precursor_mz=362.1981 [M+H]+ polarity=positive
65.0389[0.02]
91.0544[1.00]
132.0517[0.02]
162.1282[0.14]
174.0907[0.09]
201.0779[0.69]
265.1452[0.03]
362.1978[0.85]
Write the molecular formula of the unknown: C21H23N5O
Are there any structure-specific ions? 91.0544 = benzyl/tropylium
Which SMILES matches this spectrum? Cc1nc2c3ccccc3nc(N(Cc3ccccc3)CC(C)(C)O)n2n1
Best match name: 1-[benzyl({2-methyl-[1,2,4]triazolo[1,5-c]quinazolin-5-yl})amino]-2-methylpropan-2-ol
Which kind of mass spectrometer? Bruker timsTOF Pro 2
CE: 20/40/60 eV combined
CCS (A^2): 188.0
